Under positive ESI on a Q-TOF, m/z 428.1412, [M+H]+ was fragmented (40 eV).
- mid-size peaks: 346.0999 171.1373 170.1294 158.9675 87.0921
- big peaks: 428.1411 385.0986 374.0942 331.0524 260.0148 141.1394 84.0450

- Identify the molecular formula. C19H26ClN3O4S
- Which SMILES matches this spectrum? O=C(C1CN(S(=O)(=O)c2ccccc2Cl)CCO1)N1CCN(C2CCC2)CC1
